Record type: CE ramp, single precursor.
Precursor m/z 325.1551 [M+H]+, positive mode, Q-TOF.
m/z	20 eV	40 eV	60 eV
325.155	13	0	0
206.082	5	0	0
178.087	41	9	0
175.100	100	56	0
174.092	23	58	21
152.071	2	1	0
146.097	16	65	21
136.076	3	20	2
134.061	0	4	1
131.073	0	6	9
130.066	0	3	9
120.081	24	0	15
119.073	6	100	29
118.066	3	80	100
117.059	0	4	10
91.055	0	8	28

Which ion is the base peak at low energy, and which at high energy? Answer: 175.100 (C11H13NO+) and 118.066 (C8H8N+), respectively.
Determine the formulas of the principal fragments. 178.087 C10H12NO2+, 175.100 C11H13NO+, 174.092 C11H12NO+, 146.097 C10H12N+, 136.076 C8H10NO+, 120.081 C8H10N+, 119.073 C8H9N+, 118.066 C8H8N+
What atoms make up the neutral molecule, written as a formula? C19H20N2O3
SMILES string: CC(=O)Nc1ccc(OC(C)C(=O)N2CCc3ccccc32)cc1
